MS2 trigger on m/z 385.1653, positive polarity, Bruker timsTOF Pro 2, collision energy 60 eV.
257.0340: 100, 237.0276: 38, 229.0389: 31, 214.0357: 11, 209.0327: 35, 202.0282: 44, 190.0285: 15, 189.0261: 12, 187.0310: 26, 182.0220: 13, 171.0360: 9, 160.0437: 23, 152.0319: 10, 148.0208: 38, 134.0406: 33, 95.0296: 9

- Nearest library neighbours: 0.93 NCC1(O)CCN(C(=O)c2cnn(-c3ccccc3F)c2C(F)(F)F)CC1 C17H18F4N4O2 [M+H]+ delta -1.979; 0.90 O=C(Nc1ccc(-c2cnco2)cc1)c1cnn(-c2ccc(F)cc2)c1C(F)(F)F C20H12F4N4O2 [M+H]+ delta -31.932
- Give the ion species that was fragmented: [M+H]+
- What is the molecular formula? C18H20F4N4O
- Please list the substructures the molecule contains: amide, primary amine, benzene ring, piperidine, pyrazole, trifluoromethyl, aryl fluoride
- Which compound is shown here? 1-{1-[1-(2-fluorophenyl)-5-(trifluoromethyl)-1H-pyrazole-4-carbonyl]-4-methylpiperidin-4-yl}methanamine
- Write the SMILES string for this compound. c1ccc(-n2ncc(C(=O)N3CCC(C)(CN)CC3)c2C(F)(F)F)c(F)c1
